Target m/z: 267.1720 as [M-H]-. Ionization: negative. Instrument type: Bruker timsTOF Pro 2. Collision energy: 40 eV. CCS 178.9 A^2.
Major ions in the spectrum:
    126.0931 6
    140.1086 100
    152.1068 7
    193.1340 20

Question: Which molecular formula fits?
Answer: C14H24N2O3
Question: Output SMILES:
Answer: O=C(O)CCN1CCN(C(=O)C2CCCCC2)CC1
Question: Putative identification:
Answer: 3-(4-cyclohexanecarbonylpiperazin-1-yl)propanoic acid
